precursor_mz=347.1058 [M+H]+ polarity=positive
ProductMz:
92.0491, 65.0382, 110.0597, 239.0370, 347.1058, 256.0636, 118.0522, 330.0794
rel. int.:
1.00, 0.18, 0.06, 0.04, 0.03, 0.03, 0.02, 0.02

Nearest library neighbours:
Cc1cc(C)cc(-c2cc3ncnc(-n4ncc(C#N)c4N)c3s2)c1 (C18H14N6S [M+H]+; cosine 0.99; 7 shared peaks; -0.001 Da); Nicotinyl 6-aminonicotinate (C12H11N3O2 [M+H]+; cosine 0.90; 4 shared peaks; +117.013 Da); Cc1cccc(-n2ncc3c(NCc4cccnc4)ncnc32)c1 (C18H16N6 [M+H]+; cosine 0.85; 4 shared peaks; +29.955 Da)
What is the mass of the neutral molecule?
346.0985
Give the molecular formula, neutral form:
C20H15ClN4
Major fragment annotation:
239.0370 C14H8ClN2+, 92.0491 C6H6N+
Unsaturation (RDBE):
15
Which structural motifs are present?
benzene ring, pyridine, pyrimidine, aryl chloride
Write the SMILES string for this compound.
Clc1ccc(-c2nc(NCc3cccnc3)c3ccccc3n2)cc1
MS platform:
Orbitrap ID-X
Energy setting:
NCE 60%
